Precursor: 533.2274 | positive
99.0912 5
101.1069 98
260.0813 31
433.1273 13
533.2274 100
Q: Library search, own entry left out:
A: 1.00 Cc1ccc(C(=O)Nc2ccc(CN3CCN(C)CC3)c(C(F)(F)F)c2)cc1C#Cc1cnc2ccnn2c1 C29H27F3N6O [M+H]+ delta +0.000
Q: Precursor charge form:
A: [M+H]+
Q: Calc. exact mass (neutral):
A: 532.2198
Q: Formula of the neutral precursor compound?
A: C29H27F3N6O
Q: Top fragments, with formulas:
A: 433.1273 C24H16F3N4O+; 260.0813 C16H10N3O+; 101.1069 C5H13N2+; 99.0912 C5H11N2+
Q: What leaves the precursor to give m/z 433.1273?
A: C5H12N2
Q: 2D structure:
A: Cc1ccc(C(=O)Nc2ccc(CN3CCN(C)CC3)c(C(F)(F)F)c2)cc1C#Cc1cnc2[nH]ncc2c1
Q: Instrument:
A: Orbitrap ID-X
Q: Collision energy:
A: NCE 15
